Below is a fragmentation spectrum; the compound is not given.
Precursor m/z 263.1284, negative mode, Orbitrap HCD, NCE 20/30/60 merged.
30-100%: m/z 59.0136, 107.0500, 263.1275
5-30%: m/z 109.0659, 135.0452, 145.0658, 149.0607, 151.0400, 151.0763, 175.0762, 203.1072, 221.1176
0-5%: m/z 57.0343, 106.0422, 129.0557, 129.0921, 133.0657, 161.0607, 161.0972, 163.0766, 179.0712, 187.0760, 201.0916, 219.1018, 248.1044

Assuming [M-H]-, subtracting the adduct gives 263.1284 + 1.0073 = 264.1357 Da for the neutral.
At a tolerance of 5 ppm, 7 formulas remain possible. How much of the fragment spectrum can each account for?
C15H20O4 -1.8 ppm, 100%
C9H21N4O3P +2.1 ppm, 82%
C8H17FN6O3 +4.0 ppm, 88%
C8H20N6O2S -4.4 ppm, 79%
Formula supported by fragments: C15H20O4, -1.8 ppm, RDBE 6.
So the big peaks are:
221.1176 C13H17O3-, loss of C2H2O
203.1072 C13H15O2-, loss of C2H4O2
175.0762 C11H11O2-, loss of C4H8O2
149.0607 C9H9O2-, loss of C6H10O2
145.0658 C10H9O-, loss of C5H10O3
135.0452 C8H7O2-, loss of C7H12O2
107.0500 C7H7O-, loss of C8H12O3
For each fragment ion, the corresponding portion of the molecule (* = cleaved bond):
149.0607 *C(C)(O)c1ccc(C)cc1O
107.0500 *c1ccc(C)cc1O
Identity: Ligustiphenol, C15H20O4, structure Cc1ccc(C(C)(O)C(=O)C=CC(C)(C)O)c(O)c1.
npclassifier: Terpenoids / Meroterpenoids
